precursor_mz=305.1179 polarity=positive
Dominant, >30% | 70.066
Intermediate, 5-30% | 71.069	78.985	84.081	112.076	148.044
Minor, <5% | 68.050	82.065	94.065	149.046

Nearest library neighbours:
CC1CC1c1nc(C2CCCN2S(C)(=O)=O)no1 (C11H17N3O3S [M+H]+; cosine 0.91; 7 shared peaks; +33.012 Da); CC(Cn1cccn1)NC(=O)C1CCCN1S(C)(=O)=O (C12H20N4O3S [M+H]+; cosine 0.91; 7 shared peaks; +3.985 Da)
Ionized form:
[M+H]+
Formula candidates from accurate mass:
C12H17F5O3 (+2.8 ppm), C7H19Cl2FN8 (+4.1 ppm), C12H20N2O5S (+4.4 ppm), C11H23Cl2FN2O2 (-4.7 ppm), C10H22F2N2O2S2 (+5.1 ppm); 49 CHNOPSFCl formulas within 10 ppm
Top-ranked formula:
C12H20N2O5S
What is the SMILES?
CS(=O)(=O)N1CCCC1C(=O)N1CCCC(C(=O)O)C1
Common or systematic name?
1-(1-methanesulfonylpyrrolidine-2-carbonyl)piperidine-3-carboxylic acid
MS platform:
Bruker timsTOF Pro 2
Energy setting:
60 eV
